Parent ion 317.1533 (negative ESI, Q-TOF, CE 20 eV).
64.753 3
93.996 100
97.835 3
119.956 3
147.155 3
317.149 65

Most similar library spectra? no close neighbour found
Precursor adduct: [M-H]-
Mass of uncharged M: 318.1613
Which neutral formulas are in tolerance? C17H23ClN4 (-1.7 ppm), C14H26N2O4S (-2.4 ppm), C12H25F3N2O2S (+5.3 ppm), C8H24FN6O4P (+7.9 ppm); 32 CHNOPSFCl formulas within 10 ppm
Assigned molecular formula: C14H26N2O4S
Annotated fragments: 93.996 CH4NO2S-
Best-matching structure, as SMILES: CS(=O)(=O)NCCC(=O)N1CC2(CCCC2)CCC1CO
